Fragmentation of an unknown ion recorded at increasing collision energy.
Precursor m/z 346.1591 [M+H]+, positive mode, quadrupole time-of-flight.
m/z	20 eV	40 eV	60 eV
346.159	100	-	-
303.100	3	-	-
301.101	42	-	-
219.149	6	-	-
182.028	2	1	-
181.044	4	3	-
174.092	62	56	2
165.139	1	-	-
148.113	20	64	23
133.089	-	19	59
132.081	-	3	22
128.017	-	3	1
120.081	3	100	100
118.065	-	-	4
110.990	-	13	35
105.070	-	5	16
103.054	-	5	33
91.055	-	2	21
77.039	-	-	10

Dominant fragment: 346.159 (C18H24N3O2S+) at low energy, 120.081 (C8H10N+) at high energy.
{"formula": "C18H23N3O2S", "smiles": "CN(C)CC(NC(=O)CCNC(=O)c1ccsc1)c1ccccc1"}
